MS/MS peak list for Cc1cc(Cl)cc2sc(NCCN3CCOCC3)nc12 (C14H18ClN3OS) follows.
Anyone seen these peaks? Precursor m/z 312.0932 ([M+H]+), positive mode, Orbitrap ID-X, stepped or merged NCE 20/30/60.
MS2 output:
225.0247	100	C10H10ClN2S+
312.0931	95	C14H19ClN3OS+
114.0910	91	C6H12NO+
70.0647	23	C4H8N+
198.0136	9
84.0803	9	C5H10N+
183.9979	9	C8H7ClNS+
42.0336	7	C2H4N+
156.9868	3
163.0447	3
86.0960	3	C5H12N+
189.0478	3	C10H9N2S+
